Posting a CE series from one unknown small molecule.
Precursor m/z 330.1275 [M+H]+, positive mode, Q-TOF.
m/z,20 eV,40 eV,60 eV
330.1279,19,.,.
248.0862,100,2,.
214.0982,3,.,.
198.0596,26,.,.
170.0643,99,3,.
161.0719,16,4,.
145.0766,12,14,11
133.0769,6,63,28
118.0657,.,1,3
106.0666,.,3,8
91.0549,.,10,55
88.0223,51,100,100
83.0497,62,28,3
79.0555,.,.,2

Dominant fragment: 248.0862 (C12H14N3OS+) at low energy, 88.0223 (C3H6NS+) at high energy.
FRAGMENTS	248.0862 C12H14N3OS+, 170.0643 C8H12NOS+, 161.0719 C9H9N2O+, 145.0766 C9H9N2+, 133.0769 C8H9N2+, 91.0549 C7H7+, 88.0223 C3H6NS+, 83.0497 C5H7O+
FORMULA	C17H19N3O2S
SMILES	Cc1ccc(-c2noc(C3CSCN3C(=O)C3CCC3)n2)cc1
